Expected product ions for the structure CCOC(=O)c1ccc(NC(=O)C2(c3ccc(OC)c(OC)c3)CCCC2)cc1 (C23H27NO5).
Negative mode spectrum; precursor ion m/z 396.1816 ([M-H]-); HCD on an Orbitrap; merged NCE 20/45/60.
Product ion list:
    175.075 -- 8
    189.091 -- 15
    190.099 -- 2
    396.182 -- 100
